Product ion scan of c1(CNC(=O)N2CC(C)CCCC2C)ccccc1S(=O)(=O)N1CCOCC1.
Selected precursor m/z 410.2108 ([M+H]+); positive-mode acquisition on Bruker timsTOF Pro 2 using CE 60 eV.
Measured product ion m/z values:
67.054 77 (C5H7+) | 69.070 1000 (C5H9+) | 84.081 136 (C5H10N+) | 97.065 137 (C6H9O+) | 98.096 168 (C6H12N+) | 109.101 175 (C8H13+) | 126.128 718 (C8H16N+) | 154.123 652 (C9H16NO+)
CCS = 196.6
